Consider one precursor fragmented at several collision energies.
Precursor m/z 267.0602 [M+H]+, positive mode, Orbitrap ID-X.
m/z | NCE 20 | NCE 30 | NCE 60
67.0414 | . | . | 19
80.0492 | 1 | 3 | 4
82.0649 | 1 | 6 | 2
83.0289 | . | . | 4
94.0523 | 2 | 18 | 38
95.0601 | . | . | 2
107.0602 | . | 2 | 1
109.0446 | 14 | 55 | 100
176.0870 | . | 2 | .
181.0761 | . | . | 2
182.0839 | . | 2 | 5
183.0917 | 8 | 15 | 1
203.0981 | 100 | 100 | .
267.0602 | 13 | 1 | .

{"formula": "C12H11FN2O2S", "smiles": "O=S(=O)(Cc1ccc(F)cc1)Nc1cccnc1"}
